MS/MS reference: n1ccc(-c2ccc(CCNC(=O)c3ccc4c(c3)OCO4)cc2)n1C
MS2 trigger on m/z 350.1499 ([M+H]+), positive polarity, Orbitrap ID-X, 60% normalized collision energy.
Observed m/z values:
Mass;I
143.0728;13
144.0806;26
149.0232;37
157.0759;17
158.0963;18
172.0995;20
185.1073;100
